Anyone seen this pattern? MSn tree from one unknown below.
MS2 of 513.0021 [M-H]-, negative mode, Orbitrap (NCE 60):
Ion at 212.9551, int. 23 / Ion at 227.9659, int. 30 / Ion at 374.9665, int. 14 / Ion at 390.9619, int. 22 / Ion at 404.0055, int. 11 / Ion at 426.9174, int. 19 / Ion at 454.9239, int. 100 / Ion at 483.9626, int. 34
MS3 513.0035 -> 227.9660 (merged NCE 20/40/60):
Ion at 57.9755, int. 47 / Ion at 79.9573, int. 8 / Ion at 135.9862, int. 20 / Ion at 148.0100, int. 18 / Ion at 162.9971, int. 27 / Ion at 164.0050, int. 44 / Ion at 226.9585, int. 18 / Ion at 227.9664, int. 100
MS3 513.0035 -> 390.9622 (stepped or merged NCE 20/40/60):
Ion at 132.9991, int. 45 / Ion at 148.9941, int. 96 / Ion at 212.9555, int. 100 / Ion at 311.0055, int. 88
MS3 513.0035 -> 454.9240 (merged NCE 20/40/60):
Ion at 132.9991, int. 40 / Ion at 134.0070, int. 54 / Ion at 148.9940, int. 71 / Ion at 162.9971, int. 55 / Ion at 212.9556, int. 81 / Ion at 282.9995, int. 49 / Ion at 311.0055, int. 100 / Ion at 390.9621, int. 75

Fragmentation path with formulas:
C18H17N4O6S4- -(C4H10)-> C14H7N4O6S4-
Which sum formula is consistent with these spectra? C18H18N4O6S4. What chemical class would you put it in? Organoheterocyclic compounds / Benzothiazoles. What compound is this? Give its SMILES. s1c(=NN=c2sc3cc(S(=O)(=O)O)ccc3n2CC)n(CC)c2ccc(S(=O)(=O)O)cc12. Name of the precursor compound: ABTS.
